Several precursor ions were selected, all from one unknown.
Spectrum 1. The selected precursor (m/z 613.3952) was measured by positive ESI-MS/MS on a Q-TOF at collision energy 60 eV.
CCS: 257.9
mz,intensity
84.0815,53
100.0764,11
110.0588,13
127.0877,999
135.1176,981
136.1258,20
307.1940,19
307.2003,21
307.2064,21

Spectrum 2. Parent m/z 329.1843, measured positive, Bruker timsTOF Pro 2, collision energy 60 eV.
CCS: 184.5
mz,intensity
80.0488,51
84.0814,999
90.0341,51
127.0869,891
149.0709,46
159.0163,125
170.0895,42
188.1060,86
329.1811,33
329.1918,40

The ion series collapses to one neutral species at 306.1940 from 613.3952 as [2M+H]+; 306.1951 from 329.1843 as [M+Na]+.
So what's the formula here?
C17H26N2O3
Give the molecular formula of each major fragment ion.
from the [M+Na]+ precursor, 159.0163 C6H4N2NaO2+; 127.0869 C6H11N2O+; 90.0341 C6H4N+; 84.0814 C5H10N+; 80.0488 C5H6N+
Proposed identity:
(1-carbamoylpyrrolidin-2-yl)methyl adamantane-1-carboxylate
Give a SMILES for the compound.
O(CC1CCCN1C(N)=O)C(=O)C12CC3CC(CC(C3)C1)C2
